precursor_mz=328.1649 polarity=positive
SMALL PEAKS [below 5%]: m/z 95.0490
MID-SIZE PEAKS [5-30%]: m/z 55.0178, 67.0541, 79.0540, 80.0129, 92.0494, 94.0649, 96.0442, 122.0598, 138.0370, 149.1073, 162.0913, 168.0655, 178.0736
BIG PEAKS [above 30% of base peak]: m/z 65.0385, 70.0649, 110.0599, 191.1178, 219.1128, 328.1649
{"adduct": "[M+H]+", "formula": "C18H21N3O3", "smiles": "Cc1ccc(OC2CCN(C(=O)c3noc4c3CCCC4)C2)nc1", "instrument": "Orbitrap ID-X, MSn scans merged into one pseudo-MS2", "collision_energy": "merged NCE 20/30/40/60"}
